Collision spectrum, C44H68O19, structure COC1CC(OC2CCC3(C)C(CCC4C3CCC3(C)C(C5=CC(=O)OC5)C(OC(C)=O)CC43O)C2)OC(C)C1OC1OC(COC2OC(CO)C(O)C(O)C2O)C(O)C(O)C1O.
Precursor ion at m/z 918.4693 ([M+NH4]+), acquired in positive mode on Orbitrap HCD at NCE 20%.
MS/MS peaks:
85.0284 46
111.0441 43
127.0390 52
145.0496 36
171.0655 391
203.0917 999
365.1442 101
375.2535 24
